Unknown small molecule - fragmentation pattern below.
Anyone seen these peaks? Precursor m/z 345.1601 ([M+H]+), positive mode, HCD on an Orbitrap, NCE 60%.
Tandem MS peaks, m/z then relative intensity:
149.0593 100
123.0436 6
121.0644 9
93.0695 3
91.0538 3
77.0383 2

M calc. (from [M+H]+): 345.1601 - 1.0073 = 344.1528 Da
32 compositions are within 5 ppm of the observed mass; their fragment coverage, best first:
C22H20N2O2 +1.0 ppm, 100%
C12H18F2N8O2 +2.2 ppm, 100%
C19H21FN2O3 -2.3 ppm, 100%
C20H25O3P -3.8 ppm, 100%
C21H25ClO2 -4.3 ppm, 100%
No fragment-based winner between C19H21FN2O3 and C22H20N2O2; C19H21FN2O3 is assigned (-2.3 ppm, RDBE 10).
Given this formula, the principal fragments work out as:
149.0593 C9H9O2+, loss of C10H13FN2O
123.0436 C7H7O2+, loss of C12H15FN2O
121.0644 C8H9O+, loss of C11H13FN2O2
93.0695 C7H9+, loss of C12H13FN2O3
The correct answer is 2-({1-[(2,3-dihydro-1,4-benzodioxin-6-yl)methyl]pyrrolidin-3-yl}methoxy)-5-fluoropyridine, C19H21FN2O3, SMILES Fc1ccc(OCC2CCN(Cc3ccc4c(c3)OCCO4)C2)nc1.
